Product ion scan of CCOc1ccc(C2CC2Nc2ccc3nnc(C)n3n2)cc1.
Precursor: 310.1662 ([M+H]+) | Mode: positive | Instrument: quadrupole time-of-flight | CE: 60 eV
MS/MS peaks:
| m/z | rel. int. | ion |
|---|---|---|
| 105.070 | 100 | C8H9+ |
| 77.039 | 56 | C6H5+ |
| 103.055 | 47 | C8H7+ |
| 79.054 | 36 | C6H7+ |
| 133.065 | 36 | C9H9O+ |
| 107.049 | 28 | C7H7O+ |
| 135.067 | 23 | C6H7N4+ |
| 91.055 | 18 | C7H7+ |
CCS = 181.4
